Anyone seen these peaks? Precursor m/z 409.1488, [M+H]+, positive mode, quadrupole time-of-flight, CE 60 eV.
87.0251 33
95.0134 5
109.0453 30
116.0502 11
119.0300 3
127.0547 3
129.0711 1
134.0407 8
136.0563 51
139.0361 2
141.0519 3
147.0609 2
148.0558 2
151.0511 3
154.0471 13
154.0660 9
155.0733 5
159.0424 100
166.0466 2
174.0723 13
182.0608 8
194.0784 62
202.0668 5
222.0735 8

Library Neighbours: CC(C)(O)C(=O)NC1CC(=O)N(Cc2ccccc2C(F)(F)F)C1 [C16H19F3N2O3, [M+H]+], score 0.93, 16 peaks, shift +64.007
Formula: C19H19F3N4O3
Fragments: 202.0668 C12H9FNO+; 159.0424 C8H6F3+; 109.0453 C7H6F+
Smiles: CCn1nc(C(=O)NC2CC(=O)N(Cc3ccccc3C(F)(F)F)C2)ccc1=O
